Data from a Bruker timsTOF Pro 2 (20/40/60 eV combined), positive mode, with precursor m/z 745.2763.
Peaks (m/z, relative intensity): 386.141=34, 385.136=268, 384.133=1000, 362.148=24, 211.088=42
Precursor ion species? [2M+Na]+. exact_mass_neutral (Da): 361.1426. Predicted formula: C21H19N3O3. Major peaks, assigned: 384.133 C21H19N3NaO3+; 211.088 C13H11N2O+. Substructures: ester, amide, benzene ring, pyrazole. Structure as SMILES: CC(=O)Nc1ccc(OC(=O)c2nn(-c3ccccc3)c3c2CCC3)cc1. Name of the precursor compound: 4-acetamidophenyl 1-phenyl-1H,4H,5H,6H-cyclopenta[c]pyrazole-3-carboxylate.
